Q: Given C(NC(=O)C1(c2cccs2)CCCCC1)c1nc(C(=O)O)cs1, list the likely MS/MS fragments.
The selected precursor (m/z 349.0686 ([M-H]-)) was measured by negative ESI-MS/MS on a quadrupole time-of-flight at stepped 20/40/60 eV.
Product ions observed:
349.0688 <9> <C16H17N2O3S2->
305.0787 <100> <C15H17N2OS2->
271.0916 <5>
264.0530 <39>
195.0056 <5>
180.0486 <4> <C9H10NOS->
112.0089 <4>
Collision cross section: 184.0
